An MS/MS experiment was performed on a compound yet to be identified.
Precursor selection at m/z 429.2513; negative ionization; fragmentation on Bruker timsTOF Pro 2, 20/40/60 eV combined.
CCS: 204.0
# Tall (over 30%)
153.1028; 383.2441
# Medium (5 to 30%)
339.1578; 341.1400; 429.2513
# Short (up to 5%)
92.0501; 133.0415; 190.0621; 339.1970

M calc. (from [M+HCOO]-): 429.2513 - 44.9982 = 384.2531 Da
Taking C22H32N4O2 from the 37 candidates at 10 ppm (+1.5 ppm error, RDBE 9).
Explained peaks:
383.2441 C22H31N4O2-, loss of formic acid from the adduct (CH2O2)
153.1028 C8H13N2O-, loss of C15H20N2O3
Structure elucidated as O=C(NCC(CC)N1CCc2ccccc2C1)N1CC(=O)NC2CCCCC21; its formula is C22H32N4O2.
Without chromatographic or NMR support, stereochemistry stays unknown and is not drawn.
